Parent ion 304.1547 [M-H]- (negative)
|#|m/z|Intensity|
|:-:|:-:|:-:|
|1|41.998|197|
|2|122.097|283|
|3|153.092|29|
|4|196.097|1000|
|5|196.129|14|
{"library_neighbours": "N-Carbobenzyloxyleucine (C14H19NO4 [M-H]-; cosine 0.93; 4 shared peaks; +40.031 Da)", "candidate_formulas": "C12H24ClN5O2 (+0.4 ppm), C15H25F2NOS (-1.7 ppm), C12H23F4NO3 (+1.9 ppm), C17H23NO4 (-2.4 ppm), C10H20FN7O3 (+2.7 ppm); 9 CHNOPSFCl formulas within 5 ppm", "formula": "C17H23NO4", "fragments": "196.097 C10H14NO3-, 122.097 C8H12N-, 41.998 CNO-", "smiles": "O=C(NC(CC1CCCCC1)C(=O)O)OCc1ccccc1", "instrument": "Orbitrap ID-X", "collision_energy": "NCE 15/20/60 merged"}
